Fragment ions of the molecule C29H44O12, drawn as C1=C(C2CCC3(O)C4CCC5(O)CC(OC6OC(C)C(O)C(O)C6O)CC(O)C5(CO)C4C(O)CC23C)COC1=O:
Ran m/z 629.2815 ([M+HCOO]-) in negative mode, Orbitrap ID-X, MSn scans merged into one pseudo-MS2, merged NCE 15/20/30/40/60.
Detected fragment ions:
mz,intensity,formula
59.0135,602,C2H3O2-
69.0344,97,C4H5O-
71.0135,133,C3H3O2-
89.0242,153,C3H5O3-
135.0814,217,C9H11O-
161.0971,102,C11H13O-
177.0555,107,C10H9O3-
178.0632,117,C10H10O3-
179.0711,315,C10H11O3-
309.1844,110,
353.1734,211,C22H25O4-
371.1840,355,C22H27O5-
401.1948,85,C23H29O6-
419.2051,383,C23H31O7-
437.2157,999,C23H33O8-
583.2738,473,C29H43O12-
